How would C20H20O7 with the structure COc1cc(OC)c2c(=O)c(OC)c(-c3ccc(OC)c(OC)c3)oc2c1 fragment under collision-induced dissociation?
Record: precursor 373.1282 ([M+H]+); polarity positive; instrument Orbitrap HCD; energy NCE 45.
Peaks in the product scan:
297.076:6 C17H13O5+ / 312.099:100 C18H16O5+ / 315.086:7 C17H15O6+ / 325.070:5 C18H13O6+ / 327.086:17 C18H15O6+ / 329.102:11 C18H17O6+ / 339.086:8 C19H15O6+ / 340.094:20 C19H16O6+ / 343.081:26 C18H15O7+ / 357.096:34 C19H17O7+ / 358.104:14 C19H18O7+ / 373.128:21 C20H21O7+
